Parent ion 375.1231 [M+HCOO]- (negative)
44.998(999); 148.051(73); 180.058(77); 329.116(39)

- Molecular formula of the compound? C17H19ClN4O
- Structure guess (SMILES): CC1(C)CN(C(=O)C2CCc3nncn3C2)c2cccc(Cl)c21
- MS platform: Orbitrap ID-X
- Which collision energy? NCE 15
